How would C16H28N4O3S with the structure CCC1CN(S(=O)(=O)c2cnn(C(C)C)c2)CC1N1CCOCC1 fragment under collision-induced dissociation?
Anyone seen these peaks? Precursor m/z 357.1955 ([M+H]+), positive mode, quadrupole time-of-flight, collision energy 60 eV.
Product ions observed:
TALL | 130.9918
MEDIUM | 83.0249, 100.0766, 142.1235, 173.0385
SHORT | 88.0768, 126.0923, 140.1079
